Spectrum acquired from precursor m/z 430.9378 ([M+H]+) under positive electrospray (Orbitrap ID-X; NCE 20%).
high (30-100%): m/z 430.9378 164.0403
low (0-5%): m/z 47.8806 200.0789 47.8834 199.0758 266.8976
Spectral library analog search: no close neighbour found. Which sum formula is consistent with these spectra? C14H11IN2O2S2. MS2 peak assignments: 164.0403 C8H8N2S+. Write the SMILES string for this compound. Cc1cccc2sc(NS(=O)(=O)c3ccc(I)cc3)nc12.
